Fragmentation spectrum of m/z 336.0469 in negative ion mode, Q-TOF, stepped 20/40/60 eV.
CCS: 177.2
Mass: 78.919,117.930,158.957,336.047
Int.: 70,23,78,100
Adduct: [M-H]-
Neutral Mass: 337.0538
Formula: C13H16BrN5O
Smiles: Cc1cn2c(n1)CCC(NC(=O)c1[nH]nc(C)c1Br)C2
